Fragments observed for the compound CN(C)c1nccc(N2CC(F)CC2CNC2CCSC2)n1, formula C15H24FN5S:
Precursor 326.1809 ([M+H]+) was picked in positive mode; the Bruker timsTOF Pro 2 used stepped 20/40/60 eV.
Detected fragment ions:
87.0270 Th, 44 (C4H7S+); 95.0607 Th, 40 (C5H7N2+); 108.0562 Th, 29 (C5H6N3+); 122.0720 Th, 166 (C6H8N3+); 162.0911 Th, 20 (C8H10N4+); 164.1065 Th, 44 (C8H12N4+); 177.1140 Th, 37 (C9H13N4+); 189.1138 Th, 49 (C10H13N4+); 203.1298 Th, 254 (C11H15N4+); 223.1357 Th, 607 (C11H16FN4+); 326.1815 Th, 999 (C15H25FN5S+)
